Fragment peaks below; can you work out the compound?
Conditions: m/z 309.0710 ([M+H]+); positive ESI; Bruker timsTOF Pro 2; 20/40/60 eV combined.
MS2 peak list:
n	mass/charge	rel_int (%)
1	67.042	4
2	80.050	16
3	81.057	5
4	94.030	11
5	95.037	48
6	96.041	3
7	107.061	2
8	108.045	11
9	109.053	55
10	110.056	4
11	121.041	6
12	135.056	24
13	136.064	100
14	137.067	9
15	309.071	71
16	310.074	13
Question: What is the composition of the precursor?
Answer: C14H14FN2O3S+
Question: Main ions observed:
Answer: 80.050 C5H6N+, 67.042 C4H5N+
Question: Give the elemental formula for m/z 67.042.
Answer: C4H5N+
Question: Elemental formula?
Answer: C14H13FN2O3S
Question: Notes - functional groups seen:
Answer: sulfonamide; benzene ring; pyridine; aryl fluoride
Question: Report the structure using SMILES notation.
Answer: Cc1ccc(F)cc1S(=O)(=O)N1CCOc2ncccc21
Question: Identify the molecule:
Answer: 1-(5-fluoro-2-methylbenzenesulfonyl)-1H,2H,3H-pyrido[2,3-b][1,4]oxazine
